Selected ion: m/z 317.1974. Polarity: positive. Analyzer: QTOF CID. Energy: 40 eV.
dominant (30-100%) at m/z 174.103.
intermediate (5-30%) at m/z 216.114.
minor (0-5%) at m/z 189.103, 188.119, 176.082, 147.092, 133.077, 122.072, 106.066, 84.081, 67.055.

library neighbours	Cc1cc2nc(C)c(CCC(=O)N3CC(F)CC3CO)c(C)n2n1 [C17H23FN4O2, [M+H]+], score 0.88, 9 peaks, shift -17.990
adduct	[M+H]+
formula	C17H24N4O2
smiles	Cc1cc2nc(C)c(CCC(=O)NCC(O)C3CC3)c(C)n2n1
